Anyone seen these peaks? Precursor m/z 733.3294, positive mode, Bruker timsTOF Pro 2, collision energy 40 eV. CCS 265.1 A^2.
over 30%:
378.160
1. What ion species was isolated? [2M+Na]+
2. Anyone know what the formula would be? C20H22FN3O2
